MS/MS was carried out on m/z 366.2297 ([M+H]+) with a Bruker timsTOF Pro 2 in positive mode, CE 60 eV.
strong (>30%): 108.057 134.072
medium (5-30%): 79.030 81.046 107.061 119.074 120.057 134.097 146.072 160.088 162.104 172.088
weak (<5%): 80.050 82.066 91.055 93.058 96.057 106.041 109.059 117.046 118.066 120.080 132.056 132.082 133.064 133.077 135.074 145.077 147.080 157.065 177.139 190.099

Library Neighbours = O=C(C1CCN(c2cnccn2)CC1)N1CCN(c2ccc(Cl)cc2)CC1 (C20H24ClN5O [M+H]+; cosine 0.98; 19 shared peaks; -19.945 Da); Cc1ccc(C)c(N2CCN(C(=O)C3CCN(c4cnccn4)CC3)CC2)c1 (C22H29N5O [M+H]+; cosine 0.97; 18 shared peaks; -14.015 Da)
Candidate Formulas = C13H29ClFN9 (+1.6 ppm), C21H27N5O (+2.4 ppm), C14H32N5O4P (+8.9 ppm); 24 CHNOPSFCl formulas within 10 ppm
Formula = C21H27N5O
Fragments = 162.104 C9H12N3+; 134.097 C9H12N+; 134.072 C7H8N3+; 108.057 C5H6N3+; 79.030 C4H3N2+
Groups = amide, aniline nitrogen, benzene ring, piperidine, piperazine
Smiles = Cc1ccccc1N1CCN(C(=O)C2CCN(c3cnccn3)CC2)CC1
